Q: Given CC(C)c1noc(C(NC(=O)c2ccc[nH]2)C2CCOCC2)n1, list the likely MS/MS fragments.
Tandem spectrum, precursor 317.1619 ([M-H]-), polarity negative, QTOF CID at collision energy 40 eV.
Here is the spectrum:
66.036, 30 C4H4N- | 82.066, 13 C5H8N- | 91.030, 16 C5H3N2- | 109.041, 25 C5H5N2O- | 110.024, 2 | 110.061, 11 C6H8NO- | 155.082, 3 | 157.077, 9 C10H9N2- | 175.088, 100 C10H11N2O- | 187.088, 6 C11H11N2O- | 200.082, 14 | 205.097, 33 C11H13N2O2-
Collision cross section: 185.9
